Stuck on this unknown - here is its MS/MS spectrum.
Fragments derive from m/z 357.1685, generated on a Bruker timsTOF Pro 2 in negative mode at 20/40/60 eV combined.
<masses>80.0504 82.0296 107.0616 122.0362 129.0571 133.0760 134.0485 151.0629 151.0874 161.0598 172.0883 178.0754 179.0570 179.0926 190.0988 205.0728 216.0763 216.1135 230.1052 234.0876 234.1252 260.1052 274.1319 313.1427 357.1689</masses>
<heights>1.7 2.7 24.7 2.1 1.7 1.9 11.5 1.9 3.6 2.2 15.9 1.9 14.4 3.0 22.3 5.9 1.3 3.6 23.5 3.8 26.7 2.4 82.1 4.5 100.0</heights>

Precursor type [M-H]-; M(neutral) = 357.1685 + 1.0073 = 358.1758 Da.
There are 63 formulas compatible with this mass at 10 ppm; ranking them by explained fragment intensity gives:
C17H22N6O3 +1.2 ppm, 100%
C17H30N2O2S2 +2.5 ppm, 100%
C11H23N10O2P +4.1 ppm, 100%
C15H27N4O4P -3.4 ppm, 99%
C16H26N2O7 +5.0 ppm, 99%
Both C17H22N6O3 and C17H30N2O2S2 account for the product ions equally. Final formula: C17H22N6O3 (+1.2 ppm, RDBE 10).
Explained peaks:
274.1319 C13H16N5O2-, loss of C4H5NO
234.1252 C12H16N3O2-, loss of C5H5N3O
230.1052 C11H12N5O-, loss of C6H9NO2
190.0988 C10H12N3O-, loss of C7H9N3O2
107.0616 C6H7N2-, loss of C11H14N4O3
In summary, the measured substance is CC1Cc2c(C(=O)N3CCN(c4cnn(C)c4)C(=O)C3)n[nH]c2C(C)O1, of composition C17H22N6O3.
